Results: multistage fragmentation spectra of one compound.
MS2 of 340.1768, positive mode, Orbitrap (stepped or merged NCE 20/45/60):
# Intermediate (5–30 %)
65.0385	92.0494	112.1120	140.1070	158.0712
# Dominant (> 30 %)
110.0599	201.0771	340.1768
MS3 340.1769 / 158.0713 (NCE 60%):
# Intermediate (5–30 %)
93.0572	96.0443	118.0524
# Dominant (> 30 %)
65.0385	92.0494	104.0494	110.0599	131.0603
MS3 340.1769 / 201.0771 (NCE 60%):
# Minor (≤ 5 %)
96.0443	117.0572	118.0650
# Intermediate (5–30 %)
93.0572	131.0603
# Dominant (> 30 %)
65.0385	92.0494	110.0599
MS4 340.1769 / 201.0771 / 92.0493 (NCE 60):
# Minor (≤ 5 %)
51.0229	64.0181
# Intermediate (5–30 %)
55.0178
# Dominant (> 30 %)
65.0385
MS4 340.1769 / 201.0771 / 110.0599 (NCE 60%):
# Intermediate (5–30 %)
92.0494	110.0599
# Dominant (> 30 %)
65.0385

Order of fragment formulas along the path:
C18H22N5O2+, minus C9H14N2O2 gives C9H8N3+
C18H22N5O2+, minus C8H13NO gives C10H9N4O+, minus C4H3N3O gives C6H6N+
C18H22N5O2+, minus C8H13NO gives C10H9N4O+, minus C4HN3 gives C6H8NO+
Adduct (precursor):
[M+H]+
Predicted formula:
C18H21N5O2
Give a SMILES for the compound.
CN1C(=O)N(c2ccnn2Cc2ccccn2)C(=O)C12CCCCC2
